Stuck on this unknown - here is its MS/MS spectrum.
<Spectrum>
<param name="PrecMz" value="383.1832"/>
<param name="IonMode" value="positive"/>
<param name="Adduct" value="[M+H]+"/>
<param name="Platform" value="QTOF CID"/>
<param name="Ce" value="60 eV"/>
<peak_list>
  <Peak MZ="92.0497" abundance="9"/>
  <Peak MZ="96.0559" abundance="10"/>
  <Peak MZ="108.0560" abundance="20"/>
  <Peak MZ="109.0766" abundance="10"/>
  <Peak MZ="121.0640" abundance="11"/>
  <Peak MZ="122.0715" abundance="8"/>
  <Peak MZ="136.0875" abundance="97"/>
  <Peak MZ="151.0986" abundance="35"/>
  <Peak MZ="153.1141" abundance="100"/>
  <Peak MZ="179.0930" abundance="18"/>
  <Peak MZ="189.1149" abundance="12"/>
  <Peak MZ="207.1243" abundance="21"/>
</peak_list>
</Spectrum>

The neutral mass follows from [M+H]+ as 383.1832 - 1.0073 = 382.1759 Da.
Tolerance 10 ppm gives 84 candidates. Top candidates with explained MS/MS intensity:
C16H23FN6O4 -1.5 ppm, 100%
C19H22N6O3 +1.5 ppm, 100%
C19H30N2O2S2 +2.8 ppm, 100%
Parsimony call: C19H22N6O3 (+1.5 ppm, RDBE 12) beats C16H23FN6O4, which covers the fragments equally but needs more heteroatom kinds.
Diagnostic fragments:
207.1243 C10H15N4O+, loss of C9H8N2O2
153.1141 C7H13N4+, loss of C12H10N2O3
151.0986 C7H11N4+, loss of C12H12N2O3
136.0875 C7H10N3+, loss of C12H13N3O3
108.0560 C5H6N3+, loss of C14H17N3O3
Substructures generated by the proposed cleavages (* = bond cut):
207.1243 *CCC(=O)N1CCC(c2nnc[nH]2)CC1
153.1141 *N1CCC(c2nnc[nH]2)CC1
151.0986 *N1CCC(c2nnc[nH]2)CC1
136.0875 *CCC(CC*)c1nnc[nH]1
Note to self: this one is [nH]1cnnc1C1CCN(C(=O)CCc2nc(-c3ccc(OC)cc3)no2)CC1, C19H22N6O3.
